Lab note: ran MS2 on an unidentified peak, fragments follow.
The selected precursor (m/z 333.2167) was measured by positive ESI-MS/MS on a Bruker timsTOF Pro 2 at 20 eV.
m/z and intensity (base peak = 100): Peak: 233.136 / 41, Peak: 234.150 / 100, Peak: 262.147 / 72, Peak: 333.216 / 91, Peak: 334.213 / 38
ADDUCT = [M+H]+
NEUTRAL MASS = 332.2100
PRECURSOR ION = C19H29N2O3+
FRAGMENTS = 234.150 C14H20NO2+
FORMULA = C19H28N2O3
RDBE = 7
GROUPS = amide; methoxy; tertiary amine; benzene ring; pyrrolidine
SMILES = COCC1CC(OC)CN1C(=O)c1ccc(CN2CCCC2)cc1
